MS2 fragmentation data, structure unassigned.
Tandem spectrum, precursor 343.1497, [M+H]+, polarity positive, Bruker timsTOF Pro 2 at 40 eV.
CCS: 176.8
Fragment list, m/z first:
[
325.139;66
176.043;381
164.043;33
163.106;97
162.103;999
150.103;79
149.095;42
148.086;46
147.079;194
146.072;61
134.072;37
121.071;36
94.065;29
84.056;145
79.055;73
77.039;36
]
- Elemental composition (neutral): C14H17F3N6O
- Propose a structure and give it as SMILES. n1ncn(C)c1C1CC(O)C(CNc2nccc(C(F)(F)F)n2)C1
